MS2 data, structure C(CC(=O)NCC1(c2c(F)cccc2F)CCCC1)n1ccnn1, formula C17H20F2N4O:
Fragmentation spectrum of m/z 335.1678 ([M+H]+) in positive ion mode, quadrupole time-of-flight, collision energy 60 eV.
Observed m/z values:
major, over 30%: 127.0361
moderate, 5 to 30%: 133.0459 153.0518
minor, up to 5%: 101.0206 107.0300 141.0519 151.0364
